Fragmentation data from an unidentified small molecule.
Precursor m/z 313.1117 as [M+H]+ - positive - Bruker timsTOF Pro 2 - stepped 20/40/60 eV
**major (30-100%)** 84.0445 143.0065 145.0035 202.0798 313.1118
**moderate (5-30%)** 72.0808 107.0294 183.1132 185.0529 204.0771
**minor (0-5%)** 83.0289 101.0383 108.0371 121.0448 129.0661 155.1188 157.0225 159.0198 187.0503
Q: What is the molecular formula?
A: C15H18ClFN2O2
Q: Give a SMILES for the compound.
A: CC(C)(CNC(=O)C1CCC(=O)N1)c1c(F)cccc1Cl
